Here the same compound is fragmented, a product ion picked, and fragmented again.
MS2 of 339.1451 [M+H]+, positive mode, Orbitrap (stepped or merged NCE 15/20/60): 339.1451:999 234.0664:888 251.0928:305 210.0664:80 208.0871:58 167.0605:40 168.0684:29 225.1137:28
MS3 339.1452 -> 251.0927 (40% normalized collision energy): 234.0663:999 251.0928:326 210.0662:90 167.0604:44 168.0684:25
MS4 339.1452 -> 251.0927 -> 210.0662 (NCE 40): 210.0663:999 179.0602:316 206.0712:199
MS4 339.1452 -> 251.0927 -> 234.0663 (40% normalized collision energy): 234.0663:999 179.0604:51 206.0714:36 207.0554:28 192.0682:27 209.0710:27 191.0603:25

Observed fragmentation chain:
C18H19N4O3+ -(C4H8O2)-> C14H11N4O+ -(C2H3N)-> C12H8N3O+
C18H19N4O3+ -(C4H8O2)-> C14H11N4O+ -(H3N)-> C14H8N3O+
What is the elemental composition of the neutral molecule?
C18H18N4O3
Which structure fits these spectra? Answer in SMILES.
Cc1nn(-c2ccccc2)c2ncc(NC(=O)C3(O)CCOC3)cc12
